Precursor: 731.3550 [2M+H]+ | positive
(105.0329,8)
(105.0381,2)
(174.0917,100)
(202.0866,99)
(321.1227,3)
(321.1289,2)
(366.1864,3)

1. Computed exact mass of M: 365.1739
2. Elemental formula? C21H23N3O3
3. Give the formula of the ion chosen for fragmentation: C42H47N6O6+
4. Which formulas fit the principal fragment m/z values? 202.0866 C12H12NO2+; 174.0917 C11H12NO+; 105.0329 C7H5O+
5. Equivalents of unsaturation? 12
6. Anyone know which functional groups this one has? amide; benzene ring; pyrrolidine
7. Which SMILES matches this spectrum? CCNC(=O)c1ccc(NC(=O)C2CCCN2C(=O)c2ccccc2)cc1
8. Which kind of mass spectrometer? Bruker timsTOF Pro 2
9. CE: 40 eV
10. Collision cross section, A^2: 280.9
